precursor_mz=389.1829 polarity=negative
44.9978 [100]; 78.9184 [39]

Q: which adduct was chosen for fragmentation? [M+HCOO]-. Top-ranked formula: C18H24N4O3. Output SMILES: Cc1nc(-c2noc(C3CCC(NC(=O)C4CCCC4)CC3)n2)co1. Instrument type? Orbitrap ID-X. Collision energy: NCE 60%.
